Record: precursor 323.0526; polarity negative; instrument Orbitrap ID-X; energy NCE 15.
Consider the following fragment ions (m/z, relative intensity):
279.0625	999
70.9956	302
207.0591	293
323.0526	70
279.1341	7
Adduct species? [M-H]-
Best-fit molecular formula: C14H16N2O3S2
Precursor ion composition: C14H15N2O3S2-
Inferred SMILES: CCc1sc(C(=O)NCc2nc(C)c(C(=O)O)s2)cc1C
